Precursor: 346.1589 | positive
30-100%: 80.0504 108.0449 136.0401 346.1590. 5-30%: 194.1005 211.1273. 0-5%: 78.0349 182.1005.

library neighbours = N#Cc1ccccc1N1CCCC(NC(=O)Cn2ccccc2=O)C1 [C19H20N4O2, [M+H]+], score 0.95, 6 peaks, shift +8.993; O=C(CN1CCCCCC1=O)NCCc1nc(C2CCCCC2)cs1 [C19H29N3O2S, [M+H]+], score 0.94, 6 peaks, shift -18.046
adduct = [M+H]+
formula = C18H23N3O2S
precursor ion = C18H24N3O2S+
groups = amide; pyridine; thiazole
smiles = c1(CCNC(=O)Cn2ccccc2=O)nc(C2CCCCC2)cs1
instrument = Bruker timsTOF Pro 2
collision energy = 20/40/60 eV combined
ccs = 178.0
